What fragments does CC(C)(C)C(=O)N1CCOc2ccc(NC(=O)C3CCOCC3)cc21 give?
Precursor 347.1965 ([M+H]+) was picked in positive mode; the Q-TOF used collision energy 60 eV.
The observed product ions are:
67.0543 = 0.26 / 80.0510 = 0.06 / 85.0653 = 0.21 / 93.0592 = 0.06 / 94.0646 = 0.12 / 106.0279 = 0.07 / 106.0663 = 0.14 / 108.0431 = 0.12 / 121.0763 = 0.95 / 122.0621 = 0.08 / 123.0563 = 0.25 / 123.0682 = 0.15 / 124.0762 = 0.09 / 133.0502 = 0.07 / 134.0602 = 0.26 / 135.0557 = 0.25 / 149.0710 = 0.30 / 150.0783 = 0.30 / 151.0862 = 1.00 / 235.1440 = 0.14
